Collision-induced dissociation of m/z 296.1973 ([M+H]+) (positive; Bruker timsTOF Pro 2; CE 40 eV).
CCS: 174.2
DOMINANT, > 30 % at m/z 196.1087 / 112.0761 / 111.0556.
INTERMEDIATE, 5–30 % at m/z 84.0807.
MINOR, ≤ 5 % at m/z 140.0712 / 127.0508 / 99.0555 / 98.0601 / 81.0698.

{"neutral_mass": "295.1896", "precursor_ion": "C15H26N3O3+", "fragments": "196.1087 C9H14N3O2+, 112.0761 C6H10NO+, 111.0556 C5H7N2O+", "formula": "C15H25N3O3", "rdbe": "5", "groups": "methoxy, tertiary amine, morpholine", "smiles": "COC1(CCN2CC(C)OC(c3nnc(C)o3)C2)CCC1"}
